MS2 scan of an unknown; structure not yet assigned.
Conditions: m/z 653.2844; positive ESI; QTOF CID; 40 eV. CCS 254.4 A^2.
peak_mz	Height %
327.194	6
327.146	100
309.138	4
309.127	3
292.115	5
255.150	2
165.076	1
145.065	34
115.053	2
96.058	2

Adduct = [2M+H]+
Neutral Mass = 326.1379
Formula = C17H18N4O3
Smiles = Cc1nnc2n1CC(C(=O)O)N(C(=O)c1cccc3c1CCC3)C2
